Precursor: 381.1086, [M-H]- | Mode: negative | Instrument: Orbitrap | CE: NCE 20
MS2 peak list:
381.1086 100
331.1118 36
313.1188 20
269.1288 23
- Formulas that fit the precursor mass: C18H20F2N2O3S (-1.0 ppm), C19H13F3N6 (+1.3 ppm), C16H14F4N6O (-1.7 ppm), C13H20F6N2O2S (+2.4 ppm), C11H17F3N8O2S (+3.0 ppm); 71 CHNOPSFCl formulas within 5 ppm
- Which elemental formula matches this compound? C18H20F2N2O3S
- Give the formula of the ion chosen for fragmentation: C18H19F2N2O3S-
- Which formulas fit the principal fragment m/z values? 331.1118 C17H19N2O3S-
- Give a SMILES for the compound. CCCN1Cc2cccc(NS(=O)(=O)c3ccccc3OC(F)F)c2C1
